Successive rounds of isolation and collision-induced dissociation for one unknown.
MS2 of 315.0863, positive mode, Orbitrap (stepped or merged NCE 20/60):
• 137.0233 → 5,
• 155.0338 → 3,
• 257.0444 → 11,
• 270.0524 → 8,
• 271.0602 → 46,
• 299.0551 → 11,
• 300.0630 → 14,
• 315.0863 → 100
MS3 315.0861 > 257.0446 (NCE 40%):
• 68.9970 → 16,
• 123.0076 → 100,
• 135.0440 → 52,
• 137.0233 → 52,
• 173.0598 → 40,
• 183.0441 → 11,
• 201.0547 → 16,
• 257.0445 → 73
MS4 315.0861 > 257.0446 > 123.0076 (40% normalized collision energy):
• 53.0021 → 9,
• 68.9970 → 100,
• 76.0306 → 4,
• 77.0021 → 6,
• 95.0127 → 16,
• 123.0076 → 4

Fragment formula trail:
C17H15O6+ -(C3H6O)-> C14H9O5+
Precursor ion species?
[M+H]+
Proposed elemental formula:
C17H14O6
Which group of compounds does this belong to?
Phenylpropanoids and polyketides > Flavonoids
Any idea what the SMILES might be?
COc1cc(OC)c2c(=O)cc(-c3ccc(O)c(O)c3)oc2c1
Which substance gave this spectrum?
5,7-Dimethoxyluteolin
